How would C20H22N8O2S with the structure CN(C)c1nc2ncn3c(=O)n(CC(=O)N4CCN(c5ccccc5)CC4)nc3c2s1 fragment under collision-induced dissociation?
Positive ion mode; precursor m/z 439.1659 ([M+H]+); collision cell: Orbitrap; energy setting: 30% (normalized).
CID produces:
Masse 159.0914 Int. 11.3 [C10H11N2+]
Masse 160.0993 Int. 26.3 [C10H12N2+]
Masse 161.1072 Int. 4.9 [C10H13N2+]
Masse 163.1227 Int. 10.3 [C10H15N2+]
Masse 208.0650 Int. 3.2
Masse 222.0444 Int. 50.1
Masse 234.0444 Int. 71.4 [C9H8N5OS+]
Masse 236.0598 Int. 5.4
Masse 244.1080 Int. 100.0
Masse 249.0554 Int. 45.2 [C9H9N6OS+]
Masse 277.0481 Int. 14.9
Masse 439.1653 Int. 37.3 [C20H23N8O2S+]
